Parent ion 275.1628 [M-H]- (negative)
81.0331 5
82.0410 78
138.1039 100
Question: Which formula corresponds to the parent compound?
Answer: C13H20N6O
Question: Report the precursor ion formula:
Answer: C13H19N6O-
Question: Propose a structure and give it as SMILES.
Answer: CCn1cc(NC(=O)Nc2ccnn2CC(C)C)cn1
Question: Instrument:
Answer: Bruker timsTOF Pro 2
Question: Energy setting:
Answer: 20/40/60 eV combined
Question: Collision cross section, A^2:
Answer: 172.4
